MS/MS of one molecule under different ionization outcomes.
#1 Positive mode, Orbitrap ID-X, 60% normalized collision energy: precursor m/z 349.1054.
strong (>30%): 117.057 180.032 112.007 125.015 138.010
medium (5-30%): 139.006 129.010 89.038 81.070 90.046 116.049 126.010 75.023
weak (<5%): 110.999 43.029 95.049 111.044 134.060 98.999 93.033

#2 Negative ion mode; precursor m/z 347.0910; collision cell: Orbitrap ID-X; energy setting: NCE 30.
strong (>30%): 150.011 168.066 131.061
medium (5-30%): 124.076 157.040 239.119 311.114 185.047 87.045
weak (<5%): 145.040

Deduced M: 348.0981 from 349.1054 as [M+H]+; 348.0983 from 347.0910 as [M-H]-.
- What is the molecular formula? C16H17ClN4O3
- Which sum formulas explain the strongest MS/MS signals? from the [M-H]- precursor, 311.114 C16H15N4O3-, 185.047 C9H5N4O-, 168.066 C8H10NO3-, 157.040 C9H5N2O-, 124.076 C7H10NO-
- Tentative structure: O=C(NC1CCC(C(=O)O)CC1)c1cnnn1-c1ccccc1Cl
